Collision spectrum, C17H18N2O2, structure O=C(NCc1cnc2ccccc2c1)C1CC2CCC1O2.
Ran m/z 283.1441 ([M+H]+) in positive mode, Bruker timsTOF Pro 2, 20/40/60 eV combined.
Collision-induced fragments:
Large (above 30% of base peak): 283.1452 [C17H19N2O2+] | Medium (5-30%): 159.0922 [C10H11N2+], 142.0658 [C10H8N+], 143.0733 [C10H9N+], 115.0549, 157.0767 [C10H9N2+], 130.0657 [C9H8N+] | Small (below 5%): 160.0878, 79.0550 [C6H7+], 132.0815, 117.0581 [C8H7N+]
CCS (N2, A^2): 171.4
